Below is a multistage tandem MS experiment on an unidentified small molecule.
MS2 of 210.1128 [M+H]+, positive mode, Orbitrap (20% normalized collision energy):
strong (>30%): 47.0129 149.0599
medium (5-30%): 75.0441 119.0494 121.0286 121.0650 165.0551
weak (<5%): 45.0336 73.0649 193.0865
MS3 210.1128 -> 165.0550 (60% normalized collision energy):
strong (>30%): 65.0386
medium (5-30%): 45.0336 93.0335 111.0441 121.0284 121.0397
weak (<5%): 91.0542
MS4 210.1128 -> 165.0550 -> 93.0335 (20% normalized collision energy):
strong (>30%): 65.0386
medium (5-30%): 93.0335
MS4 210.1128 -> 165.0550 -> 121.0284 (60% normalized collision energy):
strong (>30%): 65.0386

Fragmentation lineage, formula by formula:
C11H16NO3+ -(C2H7N)-> C9H9O3+ -(C3H4O2)-> C6H5O+
C11H16NO3+ -(C2H7N)-> C9H9O3+ -(C2H4O)-> C7H5O2+
formula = C11H15NO3
smiles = CCOCCOc1ccccc1C(N)=O
name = Etosalamide
